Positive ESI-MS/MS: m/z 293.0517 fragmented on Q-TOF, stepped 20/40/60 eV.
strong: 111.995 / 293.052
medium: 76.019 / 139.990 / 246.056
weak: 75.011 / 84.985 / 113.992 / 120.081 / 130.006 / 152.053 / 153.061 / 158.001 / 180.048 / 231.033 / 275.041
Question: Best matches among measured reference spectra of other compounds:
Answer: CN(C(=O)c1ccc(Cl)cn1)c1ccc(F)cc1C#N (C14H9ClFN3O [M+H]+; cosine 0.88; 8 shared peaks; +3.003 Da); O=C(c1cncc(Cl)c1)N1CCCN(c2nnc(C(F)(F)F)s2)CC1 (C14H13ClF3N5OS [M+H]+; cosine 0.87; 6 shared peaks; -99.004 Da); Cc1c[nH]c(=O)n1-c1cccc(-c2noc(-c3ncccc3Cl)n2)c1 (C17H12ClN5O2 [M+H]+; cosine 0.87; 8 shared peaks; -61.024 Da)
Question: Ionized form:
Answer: [M+H]+
Question: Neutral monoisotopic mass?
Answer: 292.0437
Question: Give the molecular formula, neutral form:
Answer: C14H13ClN2OS
Question: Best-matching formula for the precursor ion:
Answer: C14H14ClN2OS+
Question: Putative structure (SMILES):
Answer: CSc1cccc(N(C)C(=O)c2cc(Cl)ccn2)c1
